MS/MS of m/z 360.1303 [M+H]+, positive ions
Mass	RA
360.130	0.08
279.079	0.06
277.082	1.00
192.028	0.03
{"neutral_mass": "359.1216", "candidate_formulas": "C15H23FN3O2PS (-0.7 ppm), C17H18FN5OS (+3.9 ppm), C14H22N3O6P (-4.5 ppm), C12H23ClFN3O6 (-8.1 ppm), C13H27Cl2N3O2S (+8.1 ppm); 81 CHNOPSFCl formulas within 10 ppm", "formula": "C17H18FN5OS", "fragments": "277.082 C14H14FN2OS+", "name": "4-{[2-(2-fluorophenyl)-1,3-thiazol-4-yl]methyl}-3-(1-methyl-1H-1,2,4-triazol-5-yl)morpholine", "smiles": "Cn1ncnc1C1COCCN1Cc1csc(-c2ccccc2F)n1", "instrument": "Bruker timsTOF Pro 2", "collision_energy": "20 eV", "ccs": "177.1"}
